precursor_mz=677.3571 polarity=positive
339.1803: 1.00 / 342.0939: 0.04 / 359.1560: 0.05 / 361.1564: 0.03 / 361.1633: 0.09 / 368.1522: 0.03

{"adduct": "[2M+H]+", "formula": "C19H22N4O2", "precursor_ion": "C38H45N8O4+", "fragments": "339.1803 C19H23N4O2+", "instrument": "Bruker timsTOF Pro 2", "collision_energy": "20 eV", "ccs": "250.5"}
